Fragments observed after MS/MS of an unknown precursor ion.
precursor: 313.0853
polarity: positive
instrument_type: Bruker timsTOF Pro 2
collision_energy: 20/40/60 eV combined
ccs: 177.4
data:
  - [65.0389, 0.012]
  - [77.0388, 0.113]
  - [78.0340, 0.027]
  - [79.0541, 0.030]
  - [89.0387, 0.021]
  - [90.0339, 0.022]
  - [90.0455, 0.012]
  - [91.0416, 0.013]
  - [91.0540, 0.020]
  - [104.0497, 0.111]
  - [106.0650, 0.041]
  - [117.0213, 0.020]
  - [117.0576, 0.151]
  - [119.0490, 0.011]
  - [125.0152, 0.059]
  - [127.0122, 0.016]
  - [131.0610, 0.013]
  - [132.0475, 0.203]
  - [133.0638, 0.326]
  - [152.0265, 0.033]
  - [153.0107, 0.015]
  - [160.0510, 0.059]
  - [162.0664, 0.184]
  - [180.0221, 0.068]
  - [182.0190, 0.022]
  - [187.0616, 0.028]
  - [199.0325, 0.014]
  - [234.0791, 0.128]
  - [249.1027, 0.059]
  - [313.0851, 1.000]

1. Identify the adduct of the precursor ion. [M+H]+
2. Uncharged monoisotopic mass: 312.0778
3. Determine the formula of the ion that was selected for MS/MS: C16H14ClN4O+
4. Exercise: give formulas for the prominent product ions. 180.0221 C9H7ClNO+; 162.0664 C8H8N3O+; 117.0576 C8H7N+; 104.0497 C7H6N+; 77.0388 C6H5+
5. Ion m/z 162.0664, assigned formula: C8H8N3O+
6. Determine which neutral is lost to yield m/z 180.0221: C7H7N3
7. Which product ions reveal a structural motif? 125.0152 = chlorobenzyl, 91.0540 = benzyl/tropylium, 77.0388 = phenyl
8. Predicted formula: C16H13ClN4O
9. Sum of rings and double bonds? 12
10. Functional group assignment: amide; benzene ring; aryl chloride
11. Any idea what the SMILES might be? Cn1nnc2cc(C(=O)N3Cc4cccc(Cl)c4C3)ccc21
